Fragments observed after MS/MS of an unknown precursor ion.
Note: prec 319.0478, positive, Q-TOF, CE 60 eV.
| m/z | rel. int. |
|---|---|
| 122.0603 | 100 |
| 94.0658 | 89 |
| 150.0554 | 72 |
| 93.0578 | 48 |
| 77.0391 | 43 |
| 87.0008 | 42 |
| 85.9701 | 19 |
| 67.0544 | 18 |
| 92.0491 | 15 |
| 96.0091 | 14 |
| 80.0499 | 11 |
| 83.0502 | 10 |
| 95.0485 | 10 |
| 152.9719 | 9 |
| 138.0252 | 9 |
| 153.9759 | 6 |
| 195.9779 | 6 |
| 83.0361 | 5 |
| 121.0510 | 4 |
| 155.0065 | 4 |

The [M+H]+ assignment implies a neutral mass of 319.0478 - 1.0073 = 318.0405 Da.
Mass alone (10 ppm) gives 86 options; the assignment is C11H9F3N4O2S, error +2.2 ppm, RDBE 8.
Main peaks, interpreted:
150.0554 C8H8NO2+, loss of C3H2F3N3S
122.0603 C7H8NO+, loss of C4H2F3N3OS
96.0091 C4H2NO2+, loss of C7H8F3N3S
92.0491 C6H6N+, loss of C5H4F3N3O2S
87.0008 C2H3N2S+, loss of C9H7F3N2O2
Structural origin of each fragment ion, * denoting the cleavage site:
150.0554 *C(=O)c1coc(CC2CC2)n1
122.0603 *c1coc(CC2CC2)n1
96.0091 *C(=O)c1coc(*)n1
87.0008 *c1nnc(*)s1
Note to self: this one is O=C(Nc1nnc(C(F)(F)F)s1)c1coc(CC2CC2)n1, C11H9F3N4O2S.
